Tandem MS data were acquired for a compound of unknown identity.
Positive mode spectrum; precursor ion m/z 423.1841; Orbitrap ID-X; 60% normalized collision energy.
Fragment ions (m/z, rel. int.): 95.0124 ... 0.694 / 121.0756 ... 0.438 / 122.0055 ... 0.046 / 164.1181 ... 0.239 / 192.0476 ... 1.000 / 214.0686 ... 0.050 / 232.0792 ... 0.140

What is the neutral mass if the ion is [M+H]+? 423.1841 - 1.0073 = 422.1768 Da.
Accurate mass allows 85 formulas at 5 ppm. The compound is C23H26N4O2S (-2.0 ppm, 13 rings plus double bonds).
Peak-by-peak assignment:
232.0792 C13H14NOS+, loss of C10H13N3O
214.0686 C13H12NS+, loss of C10H15N3O2
192.0476 C10H10NOS+, loss of C13H17N3O
164.1181 C9H14N3+, loss of C14H13NO2S
121.0756 C7H9N2+, loss of C16H18N2O2S
95.0124 C5H3O2+, loss of C18H24N4S
These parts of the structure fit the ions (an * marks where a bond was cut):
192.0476 *Cc1c(NC(*)=O)sc2c1CCCC2
164.1181 *N1CCN(c2ccccn2)CC1
95.0124 *C(=O)c1ccco1
Best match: O=C(Nc1sc2c(c1CN1CCN(c3ccccn3)CC1)CCCC2)c1ccco1 [C23H26N4O2S]
